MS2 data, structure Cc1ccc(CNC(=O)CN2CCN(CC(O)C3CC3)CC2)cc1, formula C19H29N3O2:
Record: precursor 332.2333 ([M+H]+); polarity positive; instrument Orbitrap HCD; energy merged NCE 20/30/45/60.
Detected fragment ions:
58.0651 5
70.0650 12
82.0650 4
97.0759 32
98.0837 8
105.0697 23
111.0915 4
152.1307 15
165.1386 36
183.1492 23
314.2228 26
332.2331 100
